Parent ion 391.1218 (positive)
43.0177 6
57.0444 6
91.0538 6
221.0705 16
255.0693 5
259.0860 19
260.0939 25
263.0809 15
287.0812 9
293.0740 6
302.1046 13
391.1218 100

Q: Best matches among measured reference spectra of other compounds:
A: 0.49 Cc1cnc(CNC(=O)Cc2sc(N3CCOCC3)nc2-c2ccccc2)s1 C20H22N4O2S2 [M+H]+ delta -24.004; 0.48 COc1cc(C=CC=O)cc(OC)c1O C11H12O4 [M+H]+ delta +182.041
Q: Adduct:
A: [M+H]+
Q: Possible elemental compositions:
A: C21H18N4O2S (-1.3 ppm), C11H23ClN4O9 (-2.1 ppm), C15H29Cl2O5P (+4.0 ppm), C13H25ClF2N4OS2 (+4.8 ppm); 78 CHNOPSFCl formulas within 5 ppm
Q: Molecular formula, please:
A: C21H18N4O2S
Q: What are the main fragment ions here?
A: 263.0809 C16H11N2O2+, 221.0705 C14H9N2O+, 43.0177 C2H3O+
Q: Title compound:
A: 3-(4-acetylphenyl)-2-[4-methyl-2-(methylamino)-1,3-thiazol-5-yl]-4(3H)-quinazolinone
Q: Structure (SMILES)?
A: CNc1nc(C)c(-c2nc3ccccc3c(=O)n2-c2ccc(C(C)=O)cc2)s1
Q: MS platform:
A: Orbitrap ID-X
Q: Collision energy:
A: merged NCE 20/45/60
